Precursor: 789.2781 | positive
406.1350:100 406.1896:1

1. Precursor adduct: [2M+Na]+
2. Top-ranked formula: C18H20F3N3O3
3. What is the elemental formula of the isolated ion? C36H40F6N6NaO6+
4. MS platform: Bruker timsTOF Pro 2
5. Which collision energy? 40 eV
6. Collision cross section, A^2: 261.1
